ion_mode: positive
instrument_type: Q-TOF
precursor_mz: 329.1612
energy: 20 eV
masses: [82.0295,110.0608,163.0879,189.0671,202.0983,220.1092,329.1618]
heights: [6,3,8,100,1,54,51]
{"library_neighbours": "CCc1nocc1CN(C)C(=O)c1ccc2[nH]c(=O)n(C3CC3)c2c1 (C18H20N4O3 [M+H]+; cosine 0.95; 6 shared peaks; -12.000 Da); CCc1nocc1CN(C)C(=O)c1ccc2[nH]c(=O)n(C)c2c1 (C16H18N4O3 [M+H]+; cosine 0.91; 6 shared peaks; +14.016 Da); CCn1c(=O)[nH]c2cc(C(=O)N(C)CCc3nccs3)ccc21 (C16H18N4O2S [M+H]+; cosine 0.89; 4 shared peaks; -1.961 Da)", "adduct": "[M+H]+", "neutral_mass": "328.1535", "formula": "C17H20N4O3", "fragments": "220.1092 C11H14N3O2+, 189.0671 C10H9N2O2+, 163.0879 C9H11N2O+", "groups": "amide, benzene ring, imidazole", "smiles": "CCc1nocc1CN(C)C(=O)c1ccc2[nH]c(=O)n(CC)c2c1", "name": "3-ethyl-N-[(3-ethyl-1,2-oxazol-4-yl)methyl]-N-methyl-2-oxo-2,3-dihydro-1H-1,3-benzodiazole-5-carboxamide"}
